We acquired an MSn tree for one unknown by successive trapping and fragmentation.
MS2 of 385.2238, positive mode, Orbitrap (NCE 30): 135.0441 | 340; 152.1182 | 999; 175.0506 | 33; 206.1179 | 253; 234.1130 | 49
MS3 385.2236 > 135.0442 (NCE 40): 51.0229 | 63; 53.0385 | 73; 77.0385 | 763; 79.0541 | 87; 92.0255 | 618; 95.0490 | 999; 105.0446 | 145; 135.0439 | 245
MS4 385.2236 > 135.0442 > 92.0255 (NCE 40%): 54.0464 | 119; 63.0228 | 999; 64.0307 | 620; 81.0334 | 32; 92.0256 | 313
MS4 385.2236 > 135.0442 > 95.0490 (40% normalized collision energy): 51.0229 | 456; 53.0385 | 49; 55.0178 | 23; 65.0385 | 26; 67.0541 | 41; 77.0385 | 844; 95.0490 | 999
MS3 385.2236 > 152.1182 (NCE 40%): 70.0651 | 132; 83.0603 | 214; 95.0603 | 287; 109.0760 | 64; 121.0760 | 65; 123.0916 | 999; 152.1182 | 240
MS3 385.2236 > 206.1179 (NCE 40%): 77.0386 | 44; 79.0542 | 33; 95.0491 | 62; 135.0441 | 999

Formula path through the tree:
C21H29N4O3+ -(C13H22N4O)-> C8H7O2+ -(C2H3O)-> C6H4O+
C21H29N4O3+ -(C13H22N4O)-> C8H7O2+ -(C2O)-> C6H7O+
C21H29N4O3+ -(C13H15NO3)-> C8H14N3+
C21H29N4O3+ -(C9H13N3O)-> C12H16NO2+
{"adduct": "[M+H]+", "formula": "C21H28N4O3", "smiles": "COc1ccccc1C(=O)NC(C(=O)N1CCC(c2nccn2C)C1)C(C)C"}
